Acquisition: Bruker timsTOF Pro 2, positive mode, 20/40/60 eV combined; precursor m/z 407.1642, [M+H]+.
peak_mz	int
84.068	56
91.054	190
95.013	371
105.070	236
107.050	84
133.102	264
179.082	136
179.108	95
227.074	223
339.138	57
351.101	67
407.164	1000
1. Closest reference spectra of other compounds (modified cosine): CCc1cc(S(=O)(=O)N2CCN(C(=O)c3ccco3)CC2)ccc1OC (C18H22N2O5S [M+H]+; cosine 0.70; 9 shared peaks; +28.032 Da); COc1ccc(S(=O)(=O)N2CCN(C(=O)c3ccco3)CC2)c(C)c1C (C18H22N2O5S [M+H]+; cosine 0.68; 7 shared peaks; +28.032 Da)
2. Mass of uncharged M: 406.1562
3. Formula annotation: C20H26N2O5S
4. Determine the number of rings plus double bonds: 9
5. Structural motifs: amide; methoxy; sulfonamide; benzene ring; piperazine; furan
6. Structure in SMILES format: COc1ccc(S(=O)(=O)N2CCN(C(=O)c3ccco3)CC2)cc1C(C)(C)C
7. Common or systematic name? 1-(3-tert-butyl-4-methoxybenzenesulfonyl)-4-(furan-2-carbonyl)piperazine
